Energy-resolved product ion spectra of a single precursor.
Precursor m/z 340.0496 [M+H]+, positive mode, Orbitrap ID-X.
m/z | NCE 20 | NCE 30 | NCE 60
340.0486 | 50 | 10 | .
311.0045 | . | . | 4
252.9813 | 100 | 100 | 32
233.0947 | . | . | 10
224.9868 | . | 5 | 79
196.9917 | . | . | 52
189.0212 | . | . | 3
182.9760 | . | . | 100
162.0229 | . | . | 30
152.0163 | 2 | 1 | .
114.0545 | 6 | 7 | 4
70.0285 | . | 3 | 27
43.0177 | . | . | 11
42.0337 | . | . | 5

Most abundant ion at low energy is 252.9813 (C12H7Cl2O2+); at high energy it is 182.9760 (C9H5Cl2+).
Base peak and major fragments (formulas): 252.9813 C12H7Cl2O2+, 224.9868 C11H7Cl2O+, 196.9917 C10H7Cl2+, 182.9760 C9H5Cl2+, 162.0229 C10H7Cl+, 70.0285 C3H4NO+, 43.0177 C2H3O+. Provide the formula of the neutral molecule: C16H15Cl2NO3. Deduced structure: Cc1oc(-c2ccc(Cl)cc2Cl)cc1C(=O)N1CCOCC1. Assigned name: (5-(2,4-dichlorophenyl)-2-methylfuran-3-yl)(morpholino)methanone.
